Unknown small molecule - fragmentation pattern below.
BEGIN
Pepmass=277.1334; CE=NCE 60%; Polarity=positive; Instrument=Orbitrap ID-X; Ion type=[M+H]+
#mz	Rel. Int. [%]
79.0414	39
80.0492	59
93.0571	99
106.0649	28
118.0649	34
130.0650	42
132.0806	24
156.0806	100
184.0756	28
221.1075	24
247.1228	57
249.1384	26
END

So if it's [M+H]+, the molecule itself is 277.1334 - 1.0073 = 276.1261 Da.
Considering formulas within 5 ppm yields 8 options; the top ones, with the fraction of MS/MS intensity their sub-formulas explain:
C18H16N2O -0.5 ppm, 100%
C8H14F2N8O +0.9 ppm, 100%
C15H17FN2O2 -4.6 ppm, 81%
Coverage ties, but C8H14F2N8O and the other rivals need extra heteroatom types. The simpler C18H16N2O is right (-0.5 ppm; RDBE 12).
Reading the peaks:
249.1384 C17H17N2+, loss of carbon monoxide (CO)
247.1228 C17H15N2+, loss of formaldehyde (CH2O)
184.0756 C12H10NO+, loss of C6H7N
156.0806 C11H10N+, loss of C7H7NO
130.0650 C9H8N+, loss of C9H9NO
118.0649 C8H8N+, loss of C10H9NO
106.0649 C7H8N+, loss of C11H9NO
80.0492 C5H6N+, loss of C13H11NO
79.0414 C5H5N+, loss of C13H12NO
Product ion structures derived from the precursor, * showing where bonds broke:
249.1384 *C(=Cc1ccncc1)CCCC(*)=Cc1ccncc1
247.1228 *C(=Cc1ccncc1)CCCC(*)=Cc1ccncc1
Answer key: SC66 (C18H16N2O); SMILES O=C1C(=Cc2ccncc2)CCCC1=Cc1ccncc1
What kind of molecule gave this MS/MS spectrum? Pyridines and derivatives
